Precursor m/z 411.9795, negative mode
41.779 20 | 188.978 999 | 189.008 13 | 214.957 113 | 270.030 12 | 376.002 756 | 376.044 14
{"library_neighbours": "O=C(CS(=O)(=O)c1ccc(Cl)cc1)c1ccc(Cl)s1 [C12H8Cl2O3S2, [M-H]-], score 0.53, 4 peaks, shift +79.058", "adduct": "[M+Cl]-", "candidate_formulas": "C15H11ClF3NO3S (+0.2 ppm), C10H9ClFN7O4S (-2.2 ppm), C18H5ClFN5O2 (-3.9 ppm); 84 CHNOPSFCl formulas within 5 ppm", "formula": "C15H11ClF3NO3S", "fragments": "376.002 C15H10ClF3NO3S-, 214.957 C8H4ClO3S-, 188.978 C7H6ClO2S-", "groups": "amide; sulfone; benzene ring; trifluoromethyl; aryl chloride", "smiles": "C(=O)(CS(=O)(=O)c1ccc(Cl)cc1)Nc1ccc(C(F)(F)F)cc1", "instrument": "Orbitrap ID-X", "collision_energy": "20% (normalized)"}
